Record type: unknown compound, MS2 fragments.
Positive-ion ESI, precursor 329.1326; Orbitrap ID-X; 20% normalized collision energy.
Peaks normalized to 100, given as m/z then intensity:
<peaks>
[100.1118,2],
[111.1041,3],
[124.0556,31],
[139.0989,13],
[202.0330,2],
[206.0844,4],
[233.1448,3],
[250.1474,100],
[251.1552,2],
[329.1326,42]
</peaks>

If [M+H]+ is correct, the neutral compound is 329.1326 - 1.0073 = 328.1253 Da.
Mass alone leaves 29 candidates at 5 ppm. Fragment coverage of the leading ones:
C15H21FN2O3S -1.1 ppm, 100%
C16H25O3PS -2.7 ppm, 66%
C16H22FO4P +4.1 ppm, 65%
Checked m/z 139.0989 again - fits C8H13NO+ under C15H21FN2O3S, nothing fits under C16H25O3PS.
On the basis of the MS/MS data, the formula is C15H21FN2O3S (-1.1 ppm; 6 rings and double bonds).
Reading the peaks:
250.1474 C14H19FN2O+, loss of CH3O2S
233.1448 C14H18FN2+, loss of CH4O3S
139.0989 C8H13NO+, loss of C7H9FNO2S
124.0556 C7H7FN+, loss of C8H15NO3S
Annotated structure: N-(3-fluorophenyl)-N-[2-(4-methylpiperidin-1-yl)-2-oxoethyl]methanesulfonamide (C15H21FN2O3S), C1(C)CCN(C(=O)CN(c2cccc(F)c2)S(C)(=O)=O)CC1
Heads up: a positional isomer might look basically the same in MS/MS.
